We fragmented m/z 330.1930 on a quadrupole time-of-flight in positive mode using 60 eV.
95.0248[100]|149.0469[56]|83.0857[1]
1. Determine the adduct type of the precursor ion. [M+H]+
2. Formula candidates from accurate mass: C17H23N5O2 (+1.7 ppm), C13H28FNO7 (+2.3 ppm), C16H28ClN3O2 (-3.9 ppm), C14H27N5O2S (-8.6 ppm); 26 CHNOPSFCl formulas within 10 ppm
3. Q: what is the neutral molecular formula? C17H23N5O2
4. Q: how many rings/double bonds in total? 9
5. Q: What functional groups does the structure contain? amide; pyrazole
6. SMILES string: C1CCCC(N(CC2CC2)C(=O)Cn2ncn3nccc3c2=O)C1
